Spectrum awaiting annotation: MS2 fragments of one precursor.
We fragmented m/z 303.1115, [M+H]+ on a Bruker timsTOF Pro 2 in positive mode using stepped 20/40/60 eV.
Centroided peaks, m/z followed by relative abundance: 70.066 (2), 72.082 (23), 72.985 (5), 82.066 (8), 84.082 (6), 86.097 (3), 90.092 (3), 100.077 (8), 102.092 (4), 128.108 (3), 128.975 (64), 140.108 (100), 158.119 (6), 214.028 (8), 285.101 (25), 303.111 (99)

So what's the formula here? C13H19ClN2O4
Top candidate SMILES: c1(C(=O)NCC2(CO)COCC(C)N2C)coc(Cl)c1
